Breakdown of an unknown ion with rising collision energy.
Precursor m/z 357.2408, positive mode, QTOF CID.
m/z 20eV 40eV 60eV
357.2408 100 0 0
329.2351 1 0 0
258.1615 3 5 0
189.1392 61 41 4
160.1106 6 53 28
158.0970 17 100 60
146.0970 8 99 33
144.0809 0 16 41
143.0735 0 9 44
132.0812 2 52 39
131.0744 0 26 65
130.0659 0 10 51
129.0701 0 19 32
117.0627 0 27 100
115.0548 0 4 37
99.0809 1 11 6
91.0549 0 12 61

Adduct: [M+H]+
Formula: C19H28N6O
Smiles: CN1CCC(NCc2nnnn2CC2CCOCC2)C1c1ccccc1
